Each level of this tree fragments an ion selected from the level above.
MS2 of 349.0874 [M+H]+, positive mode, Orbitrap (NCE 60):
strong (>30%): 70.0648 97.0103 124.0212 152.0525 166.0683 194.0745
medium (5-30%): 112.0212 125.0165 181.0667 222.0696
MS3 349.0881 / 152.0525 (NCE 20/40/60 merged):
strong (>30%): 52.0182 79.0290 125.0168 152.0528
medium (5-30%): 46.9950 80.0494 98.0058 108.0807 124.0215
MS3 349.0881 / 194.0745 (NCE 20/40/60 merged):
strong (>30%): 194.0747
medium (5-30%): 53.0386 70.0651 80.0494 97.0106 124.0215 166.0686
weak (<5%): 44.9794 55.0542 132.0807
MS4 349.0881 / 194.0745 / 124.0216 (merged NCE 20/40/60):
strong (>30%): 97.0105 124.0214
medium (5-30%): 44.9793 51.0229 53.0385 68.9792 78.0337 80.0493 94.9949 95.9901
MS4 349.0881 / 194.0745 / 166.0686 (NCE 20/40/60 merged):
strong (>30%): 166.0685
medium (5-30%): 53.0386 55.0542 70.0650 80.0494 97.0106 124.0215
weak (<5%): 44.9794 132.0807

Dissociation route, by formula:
C16H18ClN4OS+, minus C7H6ClNO gives C9H12N3S+, minus N2 gives C9H12NS+
- Which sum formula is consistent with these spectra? C16H17ClN4OS
- SMILES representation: O=C(CSc1ccc(N2CCCC2)nn1)Nc1ccc(Cl)cc1
- What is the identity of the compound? N~1~-(4-CHLOROPHENYL)-2-{[6-(1-PYRROLIDINYL)-3-PYRIDAZINYL]SULFANYL}ACETAMIDE
